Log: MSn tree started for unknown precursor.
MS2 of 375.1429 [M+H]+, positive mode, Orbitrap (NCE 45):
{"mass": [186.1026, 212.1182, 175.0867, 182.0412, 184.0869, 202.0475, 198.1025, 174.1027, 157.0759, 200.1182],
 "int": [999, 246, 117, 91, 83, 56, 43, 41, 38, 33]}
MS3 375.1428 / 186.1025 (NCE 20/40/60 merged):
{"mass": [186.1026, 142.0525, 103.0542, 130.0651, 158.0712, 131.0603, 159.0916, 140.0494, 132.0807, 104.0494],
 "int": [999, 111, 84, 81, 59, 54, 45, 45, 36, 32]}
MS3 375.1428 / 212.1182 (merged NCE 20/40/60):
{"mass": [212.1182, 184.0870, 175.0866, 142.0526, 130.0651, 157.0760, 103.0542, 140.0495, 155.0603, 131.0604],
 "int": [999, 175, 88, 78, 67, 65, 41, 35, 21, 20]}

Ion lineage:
C19H18F3N4O+, minus C8H6F3NO gives C11H12N3+
C19H18F3N4O+, minus C6H4F3NO gives C13H14N3+
Question: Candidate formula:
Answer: C19H17F3N4O
Question: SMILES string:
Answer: N1(c2nc3c(cc2C#N)CCCC3)CC(Oc2ccnc(C(F)(F)F)c2)C1
